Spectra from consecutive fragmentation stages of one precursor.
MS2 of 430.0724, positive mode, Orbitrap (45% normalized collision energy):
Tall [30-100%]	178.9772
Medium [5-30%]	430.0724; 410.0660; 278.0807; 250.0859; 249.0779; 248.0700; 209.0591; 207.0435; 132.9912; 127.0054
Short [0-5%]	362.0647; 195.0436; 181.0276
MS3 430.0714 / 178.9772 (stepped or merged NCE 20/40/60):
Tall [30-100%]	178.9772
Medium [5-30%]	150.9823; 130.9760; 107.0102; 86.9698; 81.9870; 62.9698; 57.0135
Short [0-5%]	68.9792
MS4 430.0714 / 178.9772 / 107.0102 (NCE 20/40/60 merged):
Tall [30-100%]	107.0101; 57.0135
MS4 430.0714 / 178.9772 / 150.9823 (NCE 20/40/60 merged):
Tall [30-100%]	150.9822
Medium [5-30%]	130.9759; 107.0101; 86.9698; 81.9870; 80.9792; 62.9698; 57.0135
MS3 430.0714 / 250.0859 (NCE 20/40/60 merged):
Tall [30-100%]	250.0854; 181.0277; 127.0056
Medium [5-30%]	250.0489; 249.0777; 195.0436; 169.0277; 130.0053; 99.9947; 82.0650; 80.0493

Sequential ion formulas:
C17H16ClF3N5OS+, minus C11H14ClN5 gives C6H2F3OS+, minus CO gives C5H2F3S+
C17H16ClF3N5OS+, minus C6H3F3OS gives C11H13ClN5+
1. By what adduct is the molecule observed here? [M+H]+
2. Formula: C17H15ClF3N5OS
3. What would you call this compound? 1-{6-CHLORO-[1,2,4]TRIAZOLO[4,3-A]PYRIDIN-3-YL}-4-[5-(TRIFLUOROMETHYL)THIOPHENE-2-CARBONYL]-1,4-DIAZEPANE
4. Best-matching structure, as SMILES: O=C(c1ccc(C(F)(F)F)s1)N1CCCN(c2nnc3ccc(Cl)cn23)CC1
